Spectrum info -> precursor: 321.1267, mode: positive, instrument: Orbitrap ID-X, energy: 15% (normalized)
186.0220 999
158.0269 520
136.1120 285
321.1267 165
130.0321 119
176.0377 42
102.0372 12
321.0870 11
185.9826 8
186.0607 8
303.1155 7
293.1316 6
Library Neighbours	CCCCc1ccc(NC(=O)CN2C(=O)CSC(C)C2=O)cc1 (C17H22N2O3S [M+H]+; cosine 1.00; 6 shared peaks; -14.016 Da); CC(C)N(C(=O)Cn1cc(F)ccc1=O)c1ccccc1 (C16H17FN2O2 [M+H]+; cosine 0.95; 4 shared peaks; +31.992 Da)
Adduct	[M+H]+
Formula	C16H20N2O3S
Fragments	186.0220 C7H8NO3S+, 158.0269 C6H8NO2S+, 136.1120 C9H14N+
Smiles	Cc1cc(C)c(NC(=O)CN2C(=O)CSC(C)C2=O)c(C)c1
